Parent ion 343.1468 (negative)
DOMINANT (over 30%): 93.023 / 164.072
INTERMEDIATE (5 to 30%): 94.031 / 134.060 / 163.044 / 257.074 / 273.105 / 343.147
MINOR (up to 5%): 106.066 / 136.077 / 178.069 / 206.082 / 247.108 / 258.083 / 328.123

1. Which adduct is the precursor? [M-H]-
2. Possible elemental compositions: C12H27ClFN4O2P (-1.0 ppm), C19H21FN2O3 (+1.3 ppm), C9H22F2N8O2S (-4.0 ppm); 63 CHNOPSFCl formulas within 10 ppm
3. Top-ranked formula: C19H21FN2O3
4. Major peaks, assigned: 273.105 C15H14FN2O2-; 257.074 C14H10FN2O2-; 178.069 C10H9FNO-; 164.072 C9H10NO2-; 163.044 C9H6FNO-; 136.077 C8H10NO-; 134.060 C8H8NO-; 106.066 C7H8N-
5. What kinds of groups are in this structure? amide, benzene ring, pyridine, aryl fluoride
6. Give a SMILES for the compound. CC(C)(NC(=O)c1ccnc(OC2CCOC2)c1)c1cccc(F)c1
7. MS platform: Bruker timsTOF Pro 2
8. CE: 40 eV
9. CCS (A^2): 190.4
